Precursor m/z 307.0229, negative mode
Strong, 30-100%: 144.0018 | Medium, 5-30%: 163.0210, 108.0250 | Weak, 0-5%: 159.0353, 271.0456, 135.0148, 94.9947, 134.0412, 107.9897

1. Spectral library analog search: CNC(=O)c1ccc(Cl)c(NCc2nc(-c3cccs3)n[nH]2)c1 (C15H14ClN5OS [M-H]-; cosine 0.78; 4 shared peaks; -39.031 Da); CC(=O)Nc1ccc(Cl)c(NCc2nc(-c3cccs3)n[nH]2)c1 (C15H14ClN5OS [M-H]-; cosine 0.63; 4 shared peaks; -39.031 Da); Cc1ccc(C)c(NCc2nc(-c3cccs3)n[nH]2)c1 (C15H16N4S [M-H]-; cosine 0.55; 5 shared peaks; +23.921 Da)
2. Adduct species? [M-H]-
3. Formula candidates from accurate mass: C13H10ClFN4S (+1.0 ppm), C13H12F4S2 (-4.8 ppm), C7H12ClF3N4O2S (-6.4 ppm); 91 CHNOPSFCl formulas within 10 ppm
4. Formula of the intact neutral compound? C13H10ClFN4S
5. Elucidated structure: Fc1ccc(NCc2nc(-c3cccs3)n[nH]2)c(Cl)c1
6. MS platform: Bruker timsTOF Pro 2
7. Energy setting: 40 eV
8. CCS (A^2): 246.0
